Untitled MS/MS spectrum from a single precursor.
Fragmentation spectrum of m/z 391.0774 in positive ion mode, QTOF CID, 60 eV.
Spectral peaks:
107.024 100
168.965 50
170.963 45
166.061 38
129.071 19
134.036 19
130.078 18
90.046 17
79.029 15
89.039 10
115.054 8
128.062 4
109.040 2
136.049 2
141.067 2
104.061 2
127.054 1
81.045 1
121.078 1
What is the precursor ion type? [M+H]+. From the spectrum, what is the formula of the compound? C17H19BrN4O2. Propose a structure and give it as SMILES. C(=O)(Nc1cc(COC)ncn1)N1CC(Cc2ccccc2Br)C1.
